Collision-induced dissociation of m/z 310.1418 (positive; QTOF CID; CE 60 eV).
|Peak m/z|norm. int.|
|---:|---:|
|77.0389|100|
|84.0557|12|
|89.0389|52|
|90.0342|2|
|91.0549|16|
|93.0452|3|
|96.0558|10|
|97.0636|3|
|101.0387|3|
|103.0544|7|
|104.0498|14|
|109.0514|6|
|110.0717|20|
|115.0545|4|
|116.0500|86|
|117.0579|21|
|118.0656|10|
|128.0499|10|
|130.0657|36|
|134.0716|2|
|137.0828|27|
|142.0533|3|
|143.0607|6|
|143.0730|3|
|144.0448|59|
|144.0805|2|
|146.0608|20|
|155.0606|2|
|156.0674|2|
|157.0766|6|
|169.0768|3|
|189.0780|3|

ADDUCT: [M+H]+
FORMULA: C15H15N7O
SMILES: Cc1nnc2n1CCN(C(=O)c1cn(-c3ccccc3)nn1)C2
NAME: 4-{3-methyl-5H,6H,7H,8H-[1,2,4]triazolo[4,3-a]pyrazine-7-carbonyl}-1-phenyl-1H-1,2,3-triazole
